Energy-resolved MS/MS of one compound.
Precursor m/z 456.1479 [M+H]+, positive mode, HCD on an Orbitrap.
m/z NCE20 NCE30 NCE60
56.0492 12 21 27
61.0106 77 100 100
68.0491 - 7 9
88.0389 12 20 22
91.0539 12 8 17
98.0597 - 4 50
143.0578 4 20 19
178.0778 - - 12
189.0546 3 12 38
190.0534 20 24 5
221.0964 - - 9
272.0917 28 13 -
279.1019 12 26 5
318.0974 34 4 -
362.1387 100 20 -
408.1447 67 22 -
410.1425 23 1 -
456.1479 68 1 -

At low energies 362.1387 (C22H20NO4+) dominates the spectrum; 61.0106 (C2H5S+) does so at high energies.
1. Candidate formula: C24H25NO6S
2. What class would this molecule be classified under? Amino acids, peptides, and analogues
3. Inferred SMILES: CSCCC(NC(=O)COc1ccc2c(C)c(Cc3ccccc3)c(=O)oc2c1)C(=O)O
4. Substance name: EiM07-17099
